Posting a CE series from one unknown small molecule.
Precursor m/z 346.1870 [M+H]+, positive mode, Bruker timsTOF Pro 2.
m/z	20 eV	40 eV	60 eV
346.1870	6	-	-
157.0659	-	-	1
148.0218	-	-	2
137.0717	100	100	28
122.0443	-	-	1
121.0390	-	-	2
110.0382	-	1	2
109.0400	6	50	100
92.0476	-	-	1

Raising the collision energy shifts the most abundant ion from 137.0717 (C7H9N2O+) to 109.0400 (C5H5N2O+).
FRAGMENTS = 137.0717 C7H9N2O+; 109.0400 C5H5N2O+
FORMULA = C17H23N5O3
SMILES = CCn1ncc(C(=O)N2CCC3CCC32c2nnc(COC)o2)c1C
